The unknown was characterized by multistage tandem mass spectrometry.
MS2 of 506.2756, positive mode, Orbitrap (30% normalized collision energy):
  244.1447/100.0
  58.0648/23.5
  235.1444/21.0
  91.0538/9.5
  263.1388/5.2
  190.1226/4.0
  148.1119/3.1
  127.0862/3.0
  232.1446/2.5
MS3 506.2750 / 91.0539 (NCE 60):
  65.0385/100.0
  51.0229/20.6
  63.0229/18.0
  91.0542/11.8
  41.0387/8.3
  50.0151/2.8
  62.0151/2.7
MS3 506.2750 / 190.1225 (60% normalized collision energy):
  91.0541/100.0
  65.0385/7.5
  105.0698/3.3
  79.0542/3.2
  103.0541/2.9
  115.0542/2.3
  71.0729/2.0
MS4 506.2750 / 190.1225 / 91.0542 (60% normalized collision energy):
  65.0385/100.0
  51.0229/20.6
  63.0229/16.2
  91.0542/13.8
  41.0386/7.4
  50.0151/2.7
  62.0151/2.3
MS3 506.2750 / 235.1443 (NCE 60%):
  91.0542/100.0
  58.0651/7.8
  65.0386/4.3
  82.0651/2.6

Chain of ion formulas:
C28H36N5O4+, minus C21H29N5O4 gives C7H7+
C28H36N5O4+, minus C16H20N4O3 gives C12H16NO+, minus C5H9NO gives C7H7+
C28H36N5O4+, minus C15H17N3O2 gives C13H19N2O2+
adduct: [M+H]+
formula: C28H35N5O4
class: Carboxylic acids and derivatives / Amino acids, peptides, and analogues
name: Capromorelin
smiles: CN1N=C2CCN(C(=O)C(COCc3ccccc3)NC(=O)C(C)(C)N)CC2(Cc2ccccc2)C1=O
